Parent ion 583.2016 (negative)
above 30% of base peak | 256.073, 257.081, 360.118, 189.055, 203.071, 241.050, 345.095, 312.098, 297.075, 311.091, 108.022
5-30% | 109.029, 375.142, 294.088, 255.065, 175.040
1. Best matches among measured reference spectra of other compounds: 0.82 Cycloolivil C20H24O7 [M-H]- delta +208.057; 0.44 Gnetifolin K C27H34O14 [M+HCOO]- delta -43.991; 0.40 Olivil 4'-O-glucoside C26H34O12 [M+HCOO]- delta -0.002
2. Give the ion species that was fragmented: [M+HCOO]-
3. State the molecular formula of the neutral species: C26H34O12
4. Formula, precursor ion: C27H35O14-
5. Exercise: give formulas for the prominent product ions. 257.081 C15H13O4-; 256.073 C15H12O4-; 189.055 C11H9O3-
6. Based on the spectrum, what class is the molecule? Lignans, neolignans and related compounds > Lignan glycosides
7. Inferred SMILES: COc1cc2c(cc1O)C(c1ccc(OC3OC(CO)C(O)C(O)C3O)c(OC)c1)C(CO)C(O)(CO)C2
8. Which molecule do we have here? (+)-Cycloolivil glucoside
9. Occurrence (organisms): Stereospermum cylindricum
10. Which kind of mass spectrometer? Orbitrap ID-X
11. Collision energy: NCE 60%
